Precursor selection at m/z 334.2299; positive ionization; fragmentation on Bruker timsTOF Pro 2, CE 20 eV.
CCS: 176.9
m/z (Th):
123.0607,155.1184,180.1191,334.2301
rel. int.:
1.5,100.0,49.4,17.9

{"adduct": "[M+H]+", "candidate_formulas": "C21H32ClN (+0.9 ppm), C19H28FN3O (+2.9 ppm), C11H27N9O3 (-3.2 ppm), C22H27N3 (+6.4 ppm), C14H28F5N3 (+6.9 ppm); 14 CHNOPSFCl formulas within 10 ppm", "formula": "C19H28FN3O", "fragments": "180.1191 C11H15FN+; 155.1184 C8H15N2O+", "name": "1-cyclopropyl-1-[2-(4-fluorophenyl)ethyl]-3-[(4-methylpiperidin-4-yl)methyl]urea", "smiles": "CC1(CNC(=O)N(CCc2ccc(F)cc2)C2CC2)CCNCC1"}
